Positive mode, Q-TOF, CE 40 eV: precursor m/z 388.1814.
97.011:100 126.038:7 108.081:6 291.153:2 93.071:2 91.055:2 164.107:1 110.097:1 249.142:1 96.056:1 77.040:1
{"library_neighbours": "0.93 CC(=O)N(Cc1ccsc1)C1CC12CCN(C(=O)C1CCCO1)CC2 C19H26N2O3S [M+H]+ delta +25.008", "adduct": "[M+H]+", "neutral_mass": "387.1729", "formula": "C19H25N5O2S", "fragments": "126.038 C6H8NS+, 108.081 C7H10N+, 97.011 C5H5S+", "groups": "amide, piperidine, thiophene", "smiles": "CC(=O)N(Cc1ccsc1)C1CC12CCN(C(=O)C(C)n1cncn1)CC2"}
